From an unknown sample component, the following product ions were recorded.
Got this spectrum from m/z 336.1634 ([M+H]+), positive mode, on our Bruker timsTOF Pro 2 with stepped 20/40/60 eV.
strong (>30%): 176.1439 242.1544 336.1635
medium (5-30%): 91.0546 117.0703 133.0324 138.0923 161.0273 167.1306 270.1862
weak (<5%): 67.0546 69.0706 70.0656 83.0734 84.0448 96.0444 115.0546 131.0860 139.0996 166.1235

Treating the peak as [M+H]+ leaves a neutral of 336.1634 - 1.0073 = 335.1561 Da.
38 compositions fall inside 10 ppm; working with C18H25NO3S (+1.8 ppm; RDBE 7).
Interpreting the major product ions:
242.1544 C16H20NO+, loss of C2H6O2S
176.1439 C12H18N+, loss of C6H8O3S
161.0273 C6H9O3S+, loss of C12H17N
117.0703 C9H9+, loss of C9H17NO3S
91.0546 C7H7+, loss of C11H19NO3S; benzyl/tropylium
Structure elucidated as O=C(CC1CCS(=O)(=O)C1)N1CCCC1CCc1ccccc1; its formula is C18H25NO3S.
